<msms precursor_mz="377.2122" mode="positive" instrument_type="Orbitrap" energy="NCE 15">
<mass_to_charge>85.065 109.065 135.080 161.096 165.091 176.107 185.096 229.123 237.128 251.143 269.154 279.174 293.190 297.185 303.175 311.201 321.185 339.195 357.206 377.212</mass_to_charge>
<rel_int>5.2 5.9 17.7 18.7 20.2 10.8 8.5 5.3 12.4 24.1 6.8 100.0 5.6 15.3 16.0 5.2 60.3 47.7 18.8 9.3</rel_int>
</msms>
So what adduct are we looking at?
[M+H]+
What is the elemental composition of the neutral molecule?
C22H29FO4
Fragment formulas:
357.206 C22H29O4+; 339.195 C22H27O3+; 321.185 C22H25O2+; 279.174 C20H23O+; 251.143 C18H19O+; 165.091 C10H13O2+; 161.096 C11H13O+; 135.080 C9H11O+
Functional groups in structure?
ketone; alcohol; steroid-type tetracycle
Tentative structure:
CC(=O)C1(O)CCC2C3CC(C)C4=CC(=O)C=CC4(C)C3(F)C(O)CC21C
What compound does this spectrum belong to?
fluorometholone
